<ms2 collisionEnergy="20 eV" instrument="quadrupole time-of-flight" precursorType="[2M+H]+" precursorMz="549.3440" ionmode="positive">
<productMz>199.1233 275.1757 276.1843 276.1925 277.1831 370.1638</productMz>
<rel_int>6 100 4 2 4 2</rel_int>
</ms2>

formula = C16H22N2O2
groups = amide, pyridine, pyrrolidine
smiles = Cc1cc(=O)[nH]cc1C(=O)N1C(C)CC2CCCCC21
